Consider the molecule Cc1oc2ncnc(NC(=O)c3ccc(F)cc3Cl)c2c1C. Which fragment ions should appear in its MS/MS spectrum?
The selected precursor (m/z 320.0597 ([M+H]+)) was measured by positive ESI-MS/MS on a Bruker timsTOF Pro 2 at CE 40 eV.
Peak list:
mid-size peaks (5-30%): 128.991 [C6H3ClF+] / 147.056 | big peaks (above 30% of base peak): 156.986 [C7H3ClFO+]
